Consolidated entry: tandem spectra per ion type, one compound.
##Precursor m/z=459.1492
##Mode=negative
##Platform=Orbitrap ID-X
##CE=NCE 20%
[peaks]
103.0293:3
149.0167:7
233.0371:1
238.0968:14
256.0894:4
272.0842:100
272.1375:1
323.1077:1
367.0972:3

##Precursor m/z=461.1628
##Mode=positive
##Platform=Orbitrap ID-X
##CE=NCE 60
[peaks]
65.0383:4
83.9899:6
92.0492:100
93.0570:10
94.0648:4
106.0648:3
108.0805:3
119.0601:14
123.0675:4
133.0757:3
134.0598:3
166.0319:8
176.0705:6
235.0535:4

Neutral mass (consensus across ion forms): 460.1565 from 459.1492 as [M-H]-; 460.1555 from 461.1628 as [M+H]+
Provide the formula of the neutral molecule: C25H24N4O3S
Label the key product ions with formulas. from the [M+H]+ precursor, 176.0705 C10H10NO2+; 166.0319 C8H8NOS+; 119.0601 C7H7N2+; 93.0570 C6H7N+; 92.0492 C6H6N+
Canonical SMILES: c1cc(OC)ccc1N1C(=O)C(CC(=O)Nc2cccc(C)c2)N(Cc2ccncc2)C1=S
Common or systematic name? 2-[1-(4-methoxyphenyl)-5-oxo-3-(4-pyridinylmethyl)-2-thioxo-4-imidazolidinyl]-N-(3-methylphenyl)acetamide
